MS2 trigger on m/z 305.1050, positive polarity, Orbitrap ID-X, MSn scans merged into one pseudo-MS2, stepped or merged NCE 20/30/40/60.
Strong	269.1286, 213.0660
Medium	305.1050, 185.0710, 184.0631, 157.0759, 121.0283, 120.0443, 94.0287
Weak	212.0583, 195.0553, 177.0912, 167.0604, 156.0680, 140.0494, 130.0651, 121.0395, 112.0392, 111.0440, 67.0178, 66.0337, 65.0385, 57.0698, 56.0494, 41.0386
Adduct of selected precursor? [M+H]+. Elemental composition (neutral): C16H17ClN2O2. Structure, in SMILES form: CCCCOc1cccc(C(=O)Nc2cccnc2Cl)c1.
